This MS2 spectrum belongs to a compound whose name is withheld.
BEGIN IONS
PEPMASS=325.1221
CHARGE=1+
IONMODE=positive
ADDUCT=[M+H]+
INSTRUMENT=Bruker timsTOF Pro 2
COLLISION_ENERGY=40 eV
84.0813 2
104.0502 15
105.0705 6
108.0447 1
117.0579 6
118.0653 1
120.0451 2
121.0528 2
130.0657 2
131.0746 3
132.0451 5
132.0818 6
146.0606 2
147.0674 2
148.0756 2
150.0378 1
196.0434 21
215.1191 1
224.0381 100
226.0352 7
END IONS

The [M+H]+ assignment implies a neutral mass of 325.1221 - 1.0073 = 324.1148 Da.
Formula: C15H20N2O4S, +1.4 ppm, RDBE 7 (one of 59 candidates at 10 ppm).
Fragment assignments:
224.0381 C10H10NO3S+, loss of C5H11NO
196.0434 C9H10NO2S+, loss of C6H11NO2
132.0818 C9H10N+, loss of C6H11NO4S
117.0579 C8H7N+, loss of C7H14NO4S
104.0502 C7H6N+, loss of C8H15NO4S
Pieces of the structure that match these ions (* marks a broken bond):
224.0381 *C(=O)c1cccc(N2CCCS2(=O)=O)c1
196.0434 *c1cccc(N2CCCS2(=O)=O)c1
Answer: C15H20N2O4S, O=C(c1cccc(N2CCCS2(=O)=O)c1)N1CCCC(O)C1
